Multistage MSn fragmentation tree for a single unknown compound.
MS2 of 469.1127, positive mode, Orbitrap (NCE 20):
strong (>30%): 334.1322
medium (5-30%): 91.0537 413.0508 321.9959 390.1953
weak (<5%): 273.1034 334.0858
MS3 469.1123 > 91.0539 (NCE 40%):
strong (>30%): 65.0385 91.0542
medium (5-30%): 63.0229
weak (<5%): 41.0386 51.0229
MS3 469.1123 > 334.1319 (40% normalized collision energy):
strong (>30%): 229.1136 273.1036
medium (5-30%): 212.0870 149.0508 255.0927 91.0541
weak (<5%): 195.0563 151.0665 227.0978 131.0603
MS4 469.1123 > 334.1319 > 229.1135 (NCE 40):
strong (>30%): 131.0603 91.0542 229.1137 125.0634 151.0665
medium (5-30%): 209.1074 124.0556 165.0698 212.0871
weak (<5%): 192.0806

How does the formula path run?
C21H27BrFN2O4+ -(C14H20BrFN2O4)-> C7H7+
C21H27BrFN2O4+ -(C4H8Br)-> C17H19FN2O4+
1. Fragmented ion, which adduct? [M+H]+
2. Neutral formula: C21H26BrFN2O4
3. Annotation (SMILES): CC(C)(C)OC(=O)Nc1cc(Br)c(NCC(O)COCc2ccccc2)cc1F
